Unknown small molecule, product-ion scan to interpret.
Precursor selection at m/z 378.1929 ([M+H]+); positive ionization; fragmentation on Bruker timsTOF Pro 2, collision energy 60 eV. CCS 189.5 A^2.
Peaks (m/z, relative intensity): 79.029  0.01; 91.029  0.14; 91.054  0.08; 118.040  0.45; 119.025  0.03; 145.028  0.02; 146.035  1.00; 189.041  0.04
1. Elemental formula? C21H23N5O2
2. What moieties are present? amide, benzene ring, pyrazole, pyrimidine
3. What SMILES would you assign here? NC(=O)c1cnn2c(C(=O)NCC3(Cc4ccccc4)CCCC3)ccnc12
4. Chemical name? N7-[(1-benzylcyclopentyl)methyl]pyrazolo[1,5-a]pyrimidine-3,7-dicarboxamide
